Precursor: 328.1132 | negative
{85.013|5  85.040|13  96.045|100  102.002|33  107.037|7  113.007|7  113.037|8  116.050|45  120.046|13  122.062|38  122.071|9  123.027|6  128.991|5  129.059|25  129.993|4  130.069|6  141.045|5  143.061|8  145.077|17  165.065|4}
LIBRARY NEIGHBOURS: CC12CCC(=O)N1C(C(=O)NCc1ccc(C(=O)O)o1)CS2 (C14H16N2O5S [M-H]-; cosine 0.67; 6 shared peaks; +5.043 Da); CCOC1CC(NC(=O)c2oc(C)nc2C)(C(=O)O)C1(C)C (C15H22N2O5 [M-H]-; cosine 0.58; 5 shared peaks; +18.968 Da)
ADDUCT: [M-H]-
NEUTRAL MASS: 329.1198
CANDIDATE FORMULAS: C11H25Cl2N5S (-0.9 ppm), C15H13F2N7 (+1.3 ppm), C17H19N3O2S (+2.1 ppm), C11H21F2N3O4S (-4.9 ppm), C18H20NO3P (+7.3 ppm); 54 CHNOPSFCl formulas within 10 ppm
FORMULA: C17H19N3O2S
SMILES: CC12CCC(=O)N1C(C(=O)NCc1cc3ccccc3[nH]1)CS2
INSTRUMENT: Bruker timsTOF Pro 2
COLLISION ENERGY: 60 eV
CCS: 184.1
